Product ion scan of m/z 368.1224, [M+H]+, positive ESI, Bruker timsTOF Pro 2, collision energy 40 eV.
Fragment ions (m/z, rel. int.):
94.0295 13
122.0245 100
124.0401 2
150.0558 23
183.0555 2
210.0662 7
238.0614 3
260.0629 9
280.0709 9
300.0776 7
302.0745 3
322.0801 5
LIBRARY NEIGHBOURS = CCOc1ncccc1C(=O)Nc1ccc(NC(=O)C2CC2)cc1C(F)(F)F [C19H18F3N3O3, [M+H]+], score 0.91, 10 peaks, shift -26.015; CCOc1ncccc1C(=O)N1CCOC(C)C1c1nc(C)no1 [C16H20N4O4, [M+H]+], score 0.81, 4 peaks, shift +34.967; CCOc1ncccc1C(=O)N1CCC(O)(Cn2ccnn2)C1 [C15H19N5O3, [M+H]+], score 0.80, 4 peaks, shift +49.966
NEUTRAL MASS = 367.1144
CANDIDATE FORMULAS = C8H18F4N7O3P (+1.7 ppm), C17H16F3N3O3 (+2.0 ppm), C16H21ClF3NO3 (-2.9 ppm), C13H22ClF4NO4 (-6.1 ppm); 106 CHNOPSFCl formulas within 10 ppm
FORMULA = C17H16F3N3O3
FRAGMENTS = 322.0801 C15H11F3N3O2+; 300.0776 C15H11FN3O3+; 280.0709 C15H10N3O3+; 260.0629 C13H8F2N3O+
RDBE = 10
NAME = N-[4-acetamido-2-(trifluoromethyl)phenyl]-2-ethoxypyridine-3-carboxamide
SMILES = CCOc1ncccc1C(=O)Nc1ccc(NC(C)=O)cc1C(F)(F)F
